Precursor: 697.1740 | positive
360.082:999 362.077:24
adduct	[2M+Na]+
formula	C15H19N3O2S2
instrument	Bruker timsTOF Pro 2
collision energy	60 eV
ccs	243.2
